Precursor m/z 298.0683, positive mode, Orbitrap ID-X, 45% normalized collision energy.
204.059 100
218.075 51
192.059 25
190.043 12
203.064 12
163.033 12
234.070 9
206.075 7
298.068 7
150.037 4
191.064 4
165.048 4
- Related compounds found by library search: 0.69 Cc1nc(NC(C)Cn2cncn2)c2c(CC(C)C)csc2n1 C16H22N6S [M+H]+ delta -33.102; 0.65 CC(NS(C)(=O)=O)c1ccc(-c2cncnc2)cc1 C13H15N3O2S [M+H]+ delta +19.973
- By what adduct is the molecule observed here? [M+H]+
- Neutral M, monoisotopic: 297.0606
- Elemental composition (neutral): C12H15N3O2S2
- What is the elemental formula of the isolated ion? C12H16N3O2S2+
- Key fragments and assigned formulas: 218.075 C11H12N3S+, 206.075 C10H12N3S+, 204.059 C10H10N3S+, 203.064 C11H11N2S+, 192.059 C9H10N3S+, 191.064 C10H11N2S+, 190.043 C9H8N3S+, 163.033 C8H7N2S+
- Resolved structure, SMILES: Cc1nc(N2CC(S(C)(=O)=O)C2)c2c(C)csc2n1
- So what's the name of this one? 1-{2,5-dimethylthieno[2,3-d]pyrimidin-4-yl}-3-methanesulfonylazetidine
